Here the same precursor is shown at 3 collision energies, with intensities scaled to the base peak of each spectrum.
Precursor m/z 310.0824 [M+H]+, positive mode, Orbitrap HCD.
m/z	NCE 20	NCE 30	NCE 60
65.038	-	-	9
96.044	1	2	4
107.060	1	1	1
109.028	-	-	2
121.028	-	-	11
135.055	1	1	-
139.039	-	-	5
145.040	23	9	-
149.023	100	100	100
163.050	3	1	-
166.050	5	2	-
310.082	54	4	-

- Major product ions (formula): 149.023 C8H5O3+, 145.040 C8H5N2O+, 121.028 C7H5O2+
- Assigned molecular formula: C16H11N3O4
- What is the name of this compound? N-[3-(PYRIDIN-2-YL)-1,2-OXAZOL-5-YL]-2H-1,3-BENZODIOXOLE-5-CARBOXAMIDE
- Any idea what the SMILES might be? O=C(Nc1cc(-c2ccccn2)no1)c1ccc2c(c1)OCO2
